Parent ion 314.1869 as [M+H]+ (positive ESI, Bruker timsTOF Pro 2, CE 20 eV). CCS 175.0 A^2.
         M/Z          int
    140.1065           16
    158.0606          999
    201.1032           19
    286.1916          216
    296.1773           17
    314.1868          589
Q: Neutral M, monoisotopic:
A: 313.1790
Q: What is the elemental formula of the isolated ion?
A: C18H24N3O2+
Q: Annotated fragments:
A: 286.1916 C17H24N3O+; 158.0606 C10H8NO+
Q: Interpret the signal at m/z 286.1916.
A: C17H24N3O+
Q: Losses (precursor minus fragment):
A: CO (carbon monoxide) to 286.1916
Q: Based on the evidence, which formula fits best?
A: C18H23N3O2
Q: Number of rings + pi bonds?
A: 9
Q: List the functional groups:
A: lactam; tertiary amine; benzene ring; pyridine; piperazine
Q: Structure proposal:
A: CCCC1(C)C(=O)NCCN1Cc1cc2ccccc2[nH]c1=O
